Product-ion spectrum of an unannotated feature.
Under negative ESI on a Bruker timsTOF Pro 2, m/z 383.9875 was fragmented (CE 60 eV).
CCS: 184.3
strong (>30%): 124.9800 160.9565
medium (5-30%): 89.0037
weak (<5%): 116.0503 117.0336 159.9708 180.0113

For [M-H]- the neutral molecule weighs 383.9875 + 1.0073 = 384.9948.
172 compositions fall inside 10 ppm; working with C16H13Cl2NO4S (+1.4 ppm; RDBE 10).
Sub-formulas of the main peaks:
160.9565 C6H3Cl2O-, loss of C10H9NO3S
124.9800 C6H2ClO-, loss of C10H10ClNO3S
117.0336 C8H5O-, loss of C8H7Cl2NO3S
89.0037 C6HO-, loss of C10H11Cl2NO3S
These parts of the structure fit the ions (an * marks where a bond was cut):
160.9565 *Oc1ccc(Cl)cc1Cl
Note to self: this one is O=C(COc1ccc(Cl)cc1Cl)NC1CS(=O)(=O)c2ccccc21, C16H13Cl2NO4S.
